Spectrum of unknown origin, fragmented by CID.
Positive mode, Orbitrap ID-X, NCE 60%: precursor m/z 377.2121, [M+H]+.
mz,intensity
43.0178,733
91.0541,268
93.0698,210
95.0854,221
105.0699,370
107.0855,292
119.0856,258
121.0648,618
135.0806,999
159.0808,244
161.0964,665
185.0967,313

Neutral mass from [M+H]+: 377.2121 - 1.0073 = 376.2048 Da.
5 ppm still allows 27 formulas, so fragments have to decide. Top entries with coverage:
C22H29FO4 -0.4 ppm, 100%
C18H28N6OS +0.8 ppm, 100%
C25H28O3 +2.6 ppm, 100%
Both C22H29FO4 and C25H28O3 account for the product ions equally. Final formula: C22H29FO4 (-0.4 ppm, RDBE 8).
Explaining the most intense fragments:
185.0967 C10H14FO2+, loss of C12H16O2
161.0964 C11H13O+, loss of C11H17FO3
135.0806 C9H11O+, loss of C13H19FO3
121.0648 C8H9O+, loss of C14H21FO3
119.0856 C9H11+, loss of C13H19FO4
107.0855 C8H11+, loss of C14H19FO4
105.0699 C8H9+, loss of C14H21FO4
91.0541 C7H7+, loss of C15H23FO4
43.0178 C2H3O+, loss of C20H27FO3
Observed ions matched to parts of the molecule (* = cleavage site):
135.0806 *C(C)C1=CC(=O)C=CC1(*)C
What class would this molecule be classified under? Steroids and steroid derivatives / Pregnane steroids
The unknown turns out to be fluorometholone; its formula is C22H29FO4 and its SMILES is CC(=O)C1(O)CCC2C3CC(C)C4=CC(=O)C=CC4(C)C3(F)C(O)CC21C.
